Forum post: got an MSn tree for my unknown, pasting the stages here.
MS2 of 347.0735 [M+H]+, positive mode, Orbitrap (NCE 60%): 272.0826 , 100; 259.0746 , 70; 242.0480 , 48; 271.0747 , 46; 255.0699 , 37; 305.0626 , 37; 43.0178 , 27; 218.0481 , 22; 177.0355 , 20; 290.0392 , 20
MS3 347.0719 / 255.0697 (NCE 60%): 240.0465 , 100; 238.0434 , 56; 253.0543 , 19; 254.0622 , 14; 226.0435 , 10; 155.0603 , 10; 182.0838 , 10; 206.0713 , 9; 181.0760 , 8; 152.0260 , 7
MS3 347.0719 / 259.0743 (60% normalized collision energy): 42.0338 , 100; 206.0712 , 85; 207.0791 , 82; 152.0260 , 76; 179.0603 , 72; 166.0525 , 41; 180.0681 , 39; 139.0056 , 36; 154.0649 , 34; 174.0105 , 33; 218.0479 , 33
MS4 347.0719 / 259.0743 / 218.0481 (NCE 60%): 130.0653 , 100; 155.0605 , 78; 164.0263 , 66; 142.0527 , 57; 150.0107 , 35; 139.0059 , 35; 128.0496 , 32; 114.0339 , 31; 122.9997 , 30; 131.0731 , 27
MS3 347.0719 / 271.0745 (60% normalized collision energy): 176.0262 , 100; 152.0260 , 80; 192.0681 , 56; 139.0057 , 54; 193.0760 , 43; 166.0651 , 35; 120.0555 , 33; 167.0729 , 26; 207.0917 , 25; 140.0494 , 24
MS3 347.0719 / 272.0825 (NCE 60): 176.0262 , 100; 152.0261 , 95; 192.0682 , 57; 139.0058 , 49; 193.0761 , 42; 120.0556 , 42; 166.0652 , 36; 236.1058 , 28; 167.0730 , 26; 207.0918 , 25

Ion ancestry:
C16H16ClN4OS+, minus C3H5ClO gives C13H11N4S+
C16H16ClN4OS+, minus C3H4OS gives C13H12ClN4+, minus C2H3N gives C11H9ClN3+
- Proposed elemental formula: C16H15ClN4OS
- Best-matching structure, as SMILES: CC(=O)CSc1nnc(C)c2c(C)n(-c3ccccc3Cl)nc12
